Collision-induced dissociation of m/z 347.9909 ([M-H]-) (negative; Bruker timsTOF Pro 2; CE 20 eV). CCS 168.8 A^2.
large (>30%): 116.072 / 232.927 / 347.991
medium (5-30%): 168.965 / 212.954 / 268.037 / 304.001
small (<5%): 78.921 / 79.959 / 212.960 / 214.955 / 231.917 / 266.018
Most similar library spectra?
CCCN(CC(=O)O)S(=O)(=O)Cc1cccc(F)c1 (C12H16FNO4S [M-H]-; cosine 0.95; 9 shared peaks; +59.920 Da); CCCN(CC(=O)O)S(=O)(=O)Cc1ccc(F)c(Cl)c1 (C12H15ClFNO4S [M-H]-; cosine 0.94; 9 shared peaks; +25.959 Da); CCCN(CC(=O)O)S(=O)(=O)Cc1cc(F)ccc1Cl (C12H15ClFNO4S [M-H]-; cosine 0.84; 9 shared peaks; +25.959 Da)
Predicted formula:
C12H16BrNO4S
Which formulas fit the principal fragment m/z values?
304.001 C11H15BrNO2S-; 232.927 C7H6BrO2S-; 168.965 C7H6Br-; 116.072 C5H10NO2-; 79.959 O3S-; 78.921 Br-
Q: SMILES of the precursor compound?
CCCN(CC(=O)O)S(=O)(=O)Cc1ccc(Br)cc1
